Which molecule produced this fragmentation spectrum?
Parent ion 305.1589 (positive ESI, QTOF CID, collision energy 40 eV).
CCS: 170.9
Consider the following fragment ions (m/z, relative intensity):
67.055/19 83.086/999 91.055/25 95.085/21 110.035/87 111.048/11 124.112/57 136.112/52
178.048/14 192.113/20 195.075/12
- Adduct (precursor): [M+H]+
- MONOISOTOPIC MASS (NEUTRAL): 304.1511
- Parent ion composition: C13H20F3N4O+
- Fragment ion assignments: 110.035 C4H4N3O+; 83.086 C6H11+
- Annotate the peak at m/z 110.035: C4H4N3O+
- Which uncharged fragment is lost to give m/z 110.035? C9H16F3N
- So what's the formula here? C13H19F3N4O
- What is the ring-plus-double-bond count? 5
- Functional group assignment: amide; trifluoromethyl
- Tentative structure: Cc1c(C(=O)NC(C)C(F)(F)F)nnn1CC1CCCC1
